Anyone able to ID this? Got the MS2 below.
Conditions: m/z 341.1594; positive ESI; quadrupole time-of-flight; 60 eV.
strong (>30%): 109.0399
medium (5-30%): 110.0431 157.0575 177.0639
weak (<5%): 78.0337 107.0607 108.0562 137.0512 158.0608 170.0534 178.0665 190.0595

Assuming [M+H]+, what neutral mass results? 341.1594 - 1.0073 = 340.1521 Da.
Taking C16H19F3N4O from the 49 candidates at 10 ppm (+3.0 ppm error, RDBE 8).
Annotated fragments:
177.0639 C7H8F3N2+, loss of C9H12N2O
157.0575 C7H7F2N2+, loss of C9H13FN2O
109.0399 C5H5N2O+, loss of C11H15F3N2
107.0607 C6H7N2+, loss of C10H13F3N2O
78.0337 C5H4N+, loss of C11H16F3N3O
Conclusion: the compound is Cc1cc(C(=O)N(CC(F)(F)F)c2ccccn2)nn1C(C)(C)C, formula C16H19F3N4O.
A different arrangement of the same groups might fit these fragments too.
